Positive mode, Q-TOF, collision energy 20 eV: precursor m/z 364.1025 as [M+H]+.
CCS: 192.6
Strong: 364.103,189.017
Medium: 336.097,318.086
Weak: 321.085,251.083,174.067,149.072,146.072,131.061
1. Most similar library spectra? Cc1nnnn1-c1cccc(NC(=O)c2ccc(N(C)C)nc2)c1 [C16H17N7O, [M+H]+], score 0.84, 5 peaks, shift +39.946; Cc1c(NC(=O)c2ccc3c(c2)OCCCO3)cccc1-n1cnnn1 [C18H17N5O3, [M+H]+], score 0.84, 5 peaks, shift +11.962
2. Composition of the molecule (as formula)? C16H12F3N5O2
3. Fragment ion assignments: 189.017 C8H4F3O2+
4. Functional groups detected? amide, benzene ring, trifluoromethyl
5. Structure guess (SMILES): Cc1ccc(-n2cnnn2)cc1NC(=O)c1ccc(OC(F)(F)F)cc1
